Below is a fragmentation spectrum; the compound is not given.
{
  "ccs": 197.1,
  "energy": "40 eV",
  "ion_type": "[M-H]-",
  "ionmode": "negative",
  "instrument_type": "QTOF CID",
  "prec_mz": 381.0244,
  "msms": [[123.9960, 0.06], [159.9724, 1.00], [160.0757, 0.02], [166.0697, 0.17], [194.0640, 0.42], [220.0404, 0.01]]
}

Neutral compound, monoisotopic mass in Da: 382.0310
Precursor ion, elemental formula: C17H15Cl2N2O2S-
MS2 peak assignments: 194.0640 C10H12NOS-; 166.0697 C9H12NS-; 159.9724 C6H4Cl2N-; 123.9960 C6H3ClN-
Fragment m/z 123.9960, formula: C6H3ClN-
The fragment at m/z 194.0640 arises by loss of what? C7H3Cl2NO
Anyone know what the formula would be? C17H16Cl2N2O2S
Degree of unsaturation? 10
Substructures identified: amide, benzene ring, piperidine, thiophene, aryl chloride
What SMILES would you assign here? c1cc(NC(=O)C2CCCCN2C(=O)c2ccsc2)c(Cl)cc1Cl
